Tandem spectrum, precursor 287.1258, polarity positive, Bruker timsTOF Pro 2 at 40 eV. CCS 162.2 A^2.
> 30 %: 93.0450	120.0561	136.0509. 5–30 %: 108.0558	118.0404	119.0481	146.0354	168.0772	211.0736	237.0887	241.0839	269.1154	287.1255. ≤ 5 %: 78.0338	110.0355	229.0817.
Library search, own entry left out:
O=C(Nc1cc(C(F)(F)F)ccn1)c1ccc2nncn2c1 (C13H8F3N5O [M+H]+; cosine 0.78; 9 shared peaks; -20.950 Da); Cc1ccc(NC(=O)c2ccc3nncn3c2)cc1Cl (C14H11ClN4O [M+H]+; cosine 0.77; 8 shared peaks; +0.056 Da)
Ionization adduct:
[M+H]+
Predicted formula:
C13H14N6O2
Q: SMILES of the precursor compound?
COCCn1ccc(NC(=O)c2ccc3nncn3c2)n1
What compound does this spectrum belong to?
N-[1-(2-methoxyethyl)-1H-pyrazol-3-yl]-[1,2,4]triazolo[4,3-a]pyridine-6-carboxamide
